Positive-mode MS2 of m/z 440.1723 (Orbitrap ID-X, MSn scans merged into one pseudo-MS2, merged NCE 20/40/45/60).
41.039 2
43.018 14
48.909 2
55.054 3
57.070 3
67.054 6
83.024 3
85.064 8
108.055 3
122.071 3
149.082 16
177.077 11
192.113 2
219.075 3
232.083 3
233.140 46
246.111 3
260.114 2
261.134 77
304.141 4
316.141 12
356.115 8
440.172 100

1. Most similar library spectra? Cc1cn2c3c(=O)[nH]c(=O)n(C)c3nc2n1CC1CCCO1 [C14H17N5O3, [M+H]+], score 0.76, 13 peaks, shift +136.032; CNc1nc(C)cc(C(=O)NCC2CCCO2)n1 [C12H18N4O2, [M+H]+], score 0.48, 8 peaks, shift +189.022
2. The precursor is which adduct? [M+H]+
3. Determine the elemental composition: C22H22FN5O4
4. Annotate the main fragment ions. 356.115 C17H15FN5O3+; 316.141 C15H18N5O3+; 43.018 C2H3O+
5. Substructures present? ketone, benzene ring, imidazole, pyrimidine, aryl fluoride
6. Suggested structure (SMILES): Cc1cn2c3c(=O)n(CC(=O)c4ccc(F)cc4)c(=O)n(C)c3nc2n1CC1CCCO1
